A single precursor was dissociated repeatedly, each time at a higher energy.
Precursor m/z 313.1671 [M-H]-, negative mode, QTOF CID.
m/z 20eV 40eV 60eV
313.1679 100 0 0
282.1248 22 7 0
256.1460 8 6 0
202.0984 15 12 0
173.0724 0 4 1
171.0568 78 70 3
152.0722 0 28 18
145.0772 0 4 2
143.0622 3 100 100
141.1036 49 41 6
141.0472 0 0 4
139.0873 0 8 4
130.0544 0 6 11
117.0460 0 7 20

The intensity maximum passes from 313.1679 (C17H21N4O2-) at low energy to 143.0622 (C9H7N2-) at high energy.
1. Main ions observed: 282.1248 C16H16N3O2-; 202.0984 C11H12N3O-; 171.0568 C10H7N2O-; 152.0722 C8H10NO2-; 143.0622 C9H7N2-; 141.1036 C7H13N2O-; 130.0544 C8H6N2-; 117.0460 C7H5N2-
2. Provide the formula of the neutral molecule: C17H22N4O2
3. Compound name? 1-[3-(1H-1,3-benzodiazol-2-yl)propanoyl]-N-methylpiperidine-2-carboxamide
4. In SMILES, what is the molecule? c1(CCC(=O)N2CCCCC2C(=O)NC)nc2ccccc2[nH]1
